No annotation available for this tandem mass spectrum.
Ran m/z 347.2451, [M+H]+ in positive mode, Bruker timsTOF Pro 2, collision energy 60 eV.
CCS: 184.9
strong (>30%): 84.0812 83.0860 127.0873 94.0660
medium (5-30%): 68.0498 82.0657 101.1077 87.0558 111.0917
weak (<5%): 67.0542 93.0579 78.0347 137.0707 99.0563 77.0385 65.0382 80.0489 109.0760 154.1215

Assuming [M+H]+, subtracting the adduct gives 347.2451 - 1.0073 = 346.2378 Da for the neutral.
Only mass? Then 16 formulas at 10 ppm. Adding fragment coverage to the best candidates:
C16H31FN4O3 -0.6 ppm, 99%
C12H30N10S +0.8 ppm, 100%
C19H30N4O2 +2.7 ppm, 100%
C12H27FN10O +7.2 ppm, 100%
C14H28F2N8 -7.7 ppm, 100%
Fragments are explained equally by C19H30N4O2 and C12H30N10S; identified formula C19H30N4O2 (+2.7 ppm, RDBE 7).
Explained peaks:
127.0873 C6H11N2O+, loss of C13H20N2O
94.0660 C6H8N+, loss of C13H23N3O2
84.0812 C5H10N+, loss of C14H21N3O2; tetrahydropyridinium (piperidine type)
83.0860 C6H11+, loss of C13H20N4O2
68.0498 C4H6N+, loss of C15H25N3O2
Explained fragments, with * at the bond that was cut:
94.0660 *CCn1cccc1
84.0812 *C1CCN(*)CC1
83.0860 *C1CCCCC1
68.0498 *n1cccc1
These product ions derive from N(CCn1cccc1)C(=O)NC1CCN(C(=O)C2CCCCC2)CC1, molecular formula C19H30N4O2.
